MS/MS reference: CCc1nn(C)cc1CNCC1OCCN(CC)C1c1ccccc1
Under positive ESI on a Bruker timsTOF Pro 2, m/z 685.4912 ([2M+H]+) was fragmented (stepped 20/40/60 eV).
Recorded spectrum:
# STRONG (over 30%)
123.0920 [C7H11N2+], 343.2500 [C20H31N4O+]
# MEDIUM (5 to 30%)
82.0659 [C5H8N+]
# WEAK (up to 5%)
233.1653 [C14H21N2O+]
CCS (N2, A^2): 276.5
